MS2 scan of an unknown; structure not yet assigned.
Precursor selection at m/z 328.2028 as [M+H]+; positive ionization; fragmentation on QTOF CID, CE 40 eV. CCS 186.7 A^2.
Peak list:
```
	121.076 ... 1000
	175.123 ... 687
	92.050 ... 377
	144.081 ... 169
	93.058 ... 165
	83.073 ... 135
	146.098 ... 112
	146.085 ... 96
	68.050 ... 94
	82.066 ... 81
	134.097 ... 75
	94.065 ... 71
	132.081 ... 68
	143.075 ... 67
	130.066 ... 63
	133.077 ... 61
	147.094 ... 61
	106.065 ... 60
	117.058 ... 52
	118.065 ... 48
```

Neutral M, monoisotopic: 327.1947. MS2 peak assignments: 175.123 C11H15N2+, 144.081 C10H10N+, 121.076 C7H9N2+, 93.058 C6H7N+, 92.050 C6H6N+. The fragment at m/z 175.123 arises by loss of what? C8H11NO2. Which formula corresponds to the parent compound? C19H25N3O2. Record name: N-(3,5-dimethoxyphenyl)-1-[(pyridin-2-yl)methyl]piperidin-4-amine. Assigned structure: O(C)c1cc(NC2CCN(Cc3ccccn3)CC2)cc(OC)c1.
